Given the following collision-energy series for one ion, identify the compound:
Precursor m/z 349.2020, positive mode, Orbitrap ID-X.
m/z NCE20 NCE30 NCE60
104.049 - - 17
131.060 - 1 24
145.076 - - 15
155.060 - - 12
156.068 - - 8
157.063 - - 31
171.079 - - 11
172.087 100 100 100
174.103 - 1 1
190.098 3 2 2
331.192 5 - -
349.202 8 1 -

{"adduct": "[M+H]+", "fragments": "172.087 C10H10N3+, 157.063 C9H7N3+, 155.060 C10H7N2+, 104.049 C7H6N+", "formula": "C21H24N4O", "smiles": "Cn1cc(CNCC2(O)CCCc3ccccc32)c(-c2ccncc2)n1"}
